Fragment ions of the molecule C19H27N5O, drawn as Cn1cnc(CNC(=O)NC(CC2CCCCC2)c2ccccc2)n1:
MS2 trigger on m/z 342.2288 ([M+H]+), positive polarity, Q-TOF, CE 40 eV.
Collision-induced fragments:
96.056  1.00; 113.083  0.57; 91.055  0.47; 105.071  0.13; 69.045  0.05; 83.086  0.04
